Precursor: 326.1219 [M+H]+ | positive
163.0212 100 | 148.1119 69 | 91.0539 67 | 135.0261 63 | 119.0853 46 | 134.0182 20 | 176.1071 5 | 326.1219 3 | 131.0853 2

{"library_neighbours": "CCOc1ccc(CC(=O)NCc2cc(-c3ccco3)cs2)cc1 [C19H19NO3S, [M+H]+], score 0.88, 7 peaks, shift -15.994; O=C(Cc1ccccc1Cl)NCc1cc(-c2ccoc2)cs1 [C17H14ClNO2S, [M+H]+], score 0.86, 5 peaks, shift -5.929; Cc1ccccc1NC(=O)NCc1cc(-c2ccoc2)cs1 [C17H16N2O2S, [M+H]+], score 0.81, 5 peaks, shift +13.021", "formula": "C19H19NO2S", "precursor_ion": "C19H20NO2S+", "fragments": "163.0212 C9H7OS+, 148.1119 C10H14N+, 135.0261 C8H7S+, 119.0853 C9H11+, 91.0539 C7H7+", "diagnostic_ions": "91.0539 = benzyl/tropylium", "smiles": "CCC(C(=O)NCc1cc(-c2ccoc2)cs1)c1ccccc1", "instrument": "Orbitrap ID-X", "collision_energy": "stepped or merged NCE 15/20/60"}
